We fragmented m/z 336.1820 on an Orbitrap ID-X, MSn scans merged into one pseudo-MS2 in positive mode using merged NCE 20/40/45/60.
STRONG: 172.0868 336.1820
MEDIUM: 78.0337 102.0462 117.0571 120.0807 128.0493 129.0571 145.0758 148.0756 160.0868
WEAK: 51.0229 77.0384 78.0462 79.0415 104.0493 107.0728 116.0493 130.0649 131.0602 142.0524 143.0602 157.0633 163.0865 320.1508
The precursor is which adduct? [M+H]+
Write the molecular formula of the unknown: C19H21N5O
Fragment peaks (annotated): 172.0868 C10H10N3+; 160.0868 C9H10N3+; 148.0756 C9H10NO+; 145.0758 C9H9N2+; 129.0571 C9H7N+; 120.0807 C8H10N+; 102.0462 C8H6+; 78.0337 C5H4N+
What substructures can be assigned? amide; aniline nitrogen; benzene ring; pyridine; pyrazole
Write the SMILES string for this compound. CN(C)c1cccc(C(=O)NCc2cc(-c3cccnc3)nn2C)c1
